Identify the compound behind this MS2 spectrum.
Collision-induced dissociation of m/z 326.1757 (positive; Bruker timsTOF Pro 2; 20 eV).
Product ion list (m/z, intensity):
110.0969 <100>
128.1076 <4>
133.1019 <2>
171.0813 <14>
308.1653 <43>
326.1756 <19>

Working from [M+H]+: M = 326.1757 - 1.0073 = 325.1684 Da.
29 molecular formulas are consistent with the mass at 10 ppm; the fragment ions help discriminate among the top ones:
C20H23NO3 +1.9 ppm, 100%
C10H21F2N7O3 +3.2 ppm, 99%
C14H24N5O2P +5.1 ppm, 100%
Coverage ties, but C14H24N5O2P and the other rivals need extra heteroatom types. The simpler C20H23NO3 is right (+1.9 ppm; RDBE 10).
Fragment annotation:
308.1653 C20H22NO2+, loss of water (H2O)
171.0813 C12H11O+, loss of C8H13NO2
128.1076 C7H14NO+, loss of C13H10O2
110.0969 C7H12N+, loss of C13H12O3
Best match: COc1ccc2cccc(CC(=O)N3CCC(O)(C4CC4)C3)c2c1 [C20H23NO3]
